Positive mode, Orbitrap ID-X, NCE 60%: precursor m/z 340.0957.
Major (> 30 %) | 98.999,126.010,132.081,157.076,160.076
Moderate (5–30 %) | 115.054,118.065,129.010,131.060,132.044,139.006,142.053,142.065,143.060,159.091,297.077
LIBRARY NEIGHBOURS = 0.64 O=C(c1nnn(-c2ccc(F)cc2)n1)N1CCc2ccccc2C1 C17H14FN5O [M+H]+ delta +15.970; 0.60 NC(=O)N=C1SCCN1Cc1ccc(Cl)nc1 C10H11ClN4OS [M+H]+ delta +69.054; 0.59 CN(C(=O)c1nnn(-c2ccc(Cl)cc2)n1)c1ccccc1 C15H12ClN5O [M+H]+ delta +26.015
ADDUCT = [M+H]+
FORMULA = C17H14ClN5O
FRAGMENTS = 160.076 C10H10NO+, 132.081 C9H10N+, 118.065 C8H8N+
SMILES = CC1Cc2ccccc2N1C(=O)c1nnn(-c2ccc(Cl)cc2)n1
